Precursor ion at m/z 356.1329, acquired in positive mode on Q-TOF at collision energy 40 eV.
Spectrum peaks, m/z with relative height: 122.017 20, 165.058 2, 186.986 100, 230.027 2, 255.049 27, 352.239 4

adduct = [M+H]+
formula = C17H22FNO4S
smiles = C1COCC(C)N1C(=O)c1cc(S(=O)(=O)C2CCCC2)ccc1F
